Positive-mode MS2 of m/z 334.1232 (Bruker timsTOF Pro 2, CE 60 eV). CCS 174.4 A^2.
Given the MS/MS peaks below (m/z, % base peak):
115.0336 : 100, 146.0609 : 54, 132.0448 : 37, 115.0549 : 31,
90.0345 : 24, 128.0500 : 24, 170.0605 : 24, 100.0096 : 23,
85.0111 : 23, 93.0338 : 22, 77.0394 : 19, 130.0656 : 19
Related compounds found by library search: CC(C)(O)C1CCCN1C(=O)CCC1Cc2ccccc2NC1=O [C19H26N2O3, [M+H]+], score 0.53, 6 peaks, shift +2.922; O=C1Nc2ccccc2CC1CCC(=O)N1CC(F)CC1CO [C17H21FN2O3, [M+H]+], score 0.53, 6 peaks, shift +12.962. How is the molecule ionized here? [M+H]+. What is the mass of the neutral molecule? 333.1147. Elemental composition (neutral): C16H19N3O3S. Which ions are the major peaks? 170.0605 C11H8NO+; 146.0609 C9H8NO+; 132.0448 C8H6NO+; 128.0500 C9H6N+; 115.0549 C9H7+; 115.0336 C4H7N2S+; 100.0096 C3H4N2S+; 90.0345 C6H4N+. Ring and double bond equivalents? 9. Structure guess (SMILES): CCc1nnsc1C(=O)Nc1cccc(OCC2CCCO2)c1.
